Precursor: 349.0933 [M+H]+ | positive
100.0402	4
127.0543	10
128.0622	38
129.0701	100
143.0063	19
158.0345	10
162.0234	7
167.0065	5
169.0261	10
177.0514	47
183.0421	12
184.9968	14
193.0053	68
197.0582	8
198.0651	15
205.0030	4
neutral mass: 348.0852
formula: C15H16ClF3N2O2
smiles: CNC(=O)CC(=O)NCC1(c2cc(C(F)(F)F)ccc2Cl)CC1
instrument: Bruker timsTOF Pro 2
collision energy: 60 eV
ccs: 174.1
